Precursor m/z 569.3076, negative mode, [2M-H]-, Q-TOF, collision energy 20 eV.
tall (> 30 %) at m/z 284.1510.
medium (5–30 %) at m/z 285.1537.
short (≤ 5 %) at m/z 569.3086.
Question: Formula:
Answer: C14H23NO5
Question: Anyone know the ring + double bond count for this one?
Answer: 4
